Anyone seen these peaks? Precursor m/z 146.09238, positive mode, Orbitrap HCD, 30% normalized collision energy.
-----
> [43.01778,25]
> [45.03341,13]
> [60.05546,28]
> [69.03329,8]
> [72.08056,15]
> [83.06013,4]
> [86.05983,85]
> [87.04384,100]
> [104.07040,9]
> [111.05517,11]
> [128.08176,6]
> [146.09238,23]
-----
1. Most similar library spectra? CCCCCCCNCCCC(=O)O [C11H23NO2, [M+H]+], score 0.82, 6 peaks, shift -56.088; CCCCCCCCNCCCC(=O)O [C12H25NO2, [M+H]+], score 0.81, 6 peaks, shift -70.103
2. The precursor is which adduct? [M+H]+
3. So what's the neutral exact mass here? 145.0851
4. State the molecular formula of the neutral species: C5H11N3O2
5. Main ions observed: 111.05517 C5H7N2O+; 87.04384 C4H7O2+; 86.05983 C4H8NO+; 72.08056 C4H10N+; 69.03329 C4H5O+; 60.05546 CH6N3+; 45.03341 C2H5O+; 43.01778 C2H3O+
6. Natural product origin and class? Amino acids and Peptides / Small peptides
7. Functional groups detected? carboxylic acid, guanidine
8. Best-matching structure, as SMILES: NC(N)=NCCCC(=O)O
9. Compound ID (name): 4-Guanidinobutyric acid
10. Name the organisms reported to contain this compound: Arctium lappa
